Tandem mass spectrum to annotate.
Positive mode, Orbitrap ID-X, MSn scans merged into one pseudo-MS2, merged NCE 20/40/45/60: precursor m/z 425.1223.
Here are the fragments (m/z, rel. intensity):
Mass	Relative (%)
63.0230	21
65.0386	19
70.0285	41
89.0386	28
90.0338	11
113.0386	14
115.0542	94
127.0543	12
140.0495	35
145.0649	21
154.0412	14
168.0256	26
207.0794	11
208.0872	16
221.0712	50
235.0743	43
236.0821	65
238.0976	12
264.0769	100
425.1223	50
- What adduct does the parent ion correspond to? [M+H]+
- Which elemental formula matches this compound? C22H15F3N4O2
- Putative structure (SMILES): FC(F)(F)c1cccc(NC(=O)c2cccc3cc(Oc4ccnc(N)n4)ccc23)c1
